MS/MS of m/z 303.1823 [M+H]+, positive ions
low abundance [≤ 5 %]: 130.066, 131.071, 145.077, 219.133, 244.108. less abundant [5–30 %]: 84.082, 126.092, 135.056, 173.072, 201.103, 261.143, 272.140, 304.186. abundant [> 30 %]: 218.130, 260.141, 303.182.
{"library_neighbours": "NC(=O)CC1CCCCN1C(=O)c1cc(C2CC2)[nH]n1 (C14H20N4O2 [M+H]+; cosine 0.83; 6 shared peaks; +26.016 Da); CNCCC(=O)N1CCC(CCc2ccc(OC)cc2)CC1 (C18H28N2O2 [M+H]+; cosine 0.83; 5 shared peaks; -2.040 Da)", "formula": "C16H22N4O2", "fragments": "260.141 C14H18N3O2+; 218.130 C12H16N3O+; 84.082 C5H10N+", "diagnostic_ions": "84.082 = tetrahydropyridinium (piperidine type)", "smiles": "CNCCC(=O)N1CCC(n2c(=O)[nH]c3ccccc32)CC1", "instrument": "Bruker timsTOF Pro 2", "collision_energy": "20/40/60 eV combined", "ccs": "169.6"}
